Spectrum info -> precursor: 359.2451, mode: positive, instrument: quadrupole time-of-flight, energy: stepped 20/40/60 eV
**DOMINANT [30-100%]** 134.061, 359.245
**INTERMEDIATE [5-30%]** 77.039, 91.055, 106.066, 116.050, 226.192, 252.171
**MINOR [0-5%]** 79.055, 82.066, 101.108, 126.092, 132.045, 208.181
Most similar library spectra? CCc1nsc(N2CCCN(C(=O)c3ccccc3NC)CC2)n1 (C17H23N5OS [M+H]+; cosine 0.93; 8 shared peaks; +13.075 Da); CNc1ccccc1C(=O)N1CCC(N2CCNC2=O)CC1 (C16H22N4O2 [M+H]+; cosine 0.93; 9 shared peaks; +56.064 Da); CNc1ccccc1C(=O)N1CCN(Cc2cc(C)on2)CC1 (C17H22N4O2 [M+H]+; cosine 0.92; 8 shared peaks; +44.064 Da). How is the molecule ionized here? [M+H]+. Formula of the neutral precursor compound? C20H30N4O2. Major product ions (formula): 134.061 C8H8NO+; 116.050 C8H6N+; 106.066 C7H8N+. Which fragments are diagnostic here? 77.039 = phenyl. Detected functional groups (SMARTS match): amide, tertiary amine, aniline nitrogen, benzene ring, piperidine, piperazine. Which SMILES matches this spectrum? CNc1ccccc1C(=O)N1CCC(CC(=O)N2CCN(C)CC2)CC1.
